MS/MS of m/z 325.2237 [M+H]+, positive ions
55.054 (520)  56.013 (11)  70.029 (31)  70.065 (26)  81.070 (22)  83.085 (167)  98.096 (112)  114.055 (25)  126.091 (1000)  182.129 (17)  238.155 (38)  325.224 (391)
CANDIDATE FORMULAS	C16H28N4O3 (+0.9 ppm), C15H33ClN2O3 (-4.8 ppm), C15H32O7 (+5.0 ppm); 9 CHNOPSFCl formulas within 5 ppm
FORMULA	C16H28N4O3
FRAGMENTS	238.155 C12H20N3O2+, 126.091 C7H12NO+, 98.096 C6H12N+, 83.085 C6H11+, 55.054 C4H7+
RDBE	5
SMILES	O=C(N1CCCCCC1)N1CCN(C(=O)N2CCOCC2)CC1
INSTRUMENT	Orbitrap ID-X, MSn scans merged into one pseudo-MS2
COLLISION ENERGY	NCE 20/30/40/60 merged
